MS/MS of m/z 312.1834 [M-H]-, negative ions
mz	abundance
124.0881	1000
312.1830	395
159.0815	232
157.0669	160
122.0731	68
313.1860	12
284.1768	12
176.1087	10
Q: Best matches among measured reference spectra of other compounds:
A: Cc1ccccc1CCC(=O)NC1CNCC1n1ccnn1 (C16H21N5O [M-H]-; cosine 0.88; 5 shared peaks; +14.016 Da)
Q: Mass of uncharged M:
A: 313.1903
Q: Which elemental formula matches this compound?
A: C17H23N5O
Q: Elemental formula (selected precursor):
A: C17H22N5O-
Q: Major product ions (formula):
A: 159.0815 C11H11O-; 157.0669 C11H9O-; 124.0881 C6H10N3-
Q: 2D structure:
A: Cc1ccc(CCC(=O)NC2CNCC2n2ccnn2)c(C)c1
Q: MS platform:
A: Bruker timsTOF Pro 2
Q: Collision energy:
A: 20 eV
Q: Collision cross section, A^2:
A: 179.5
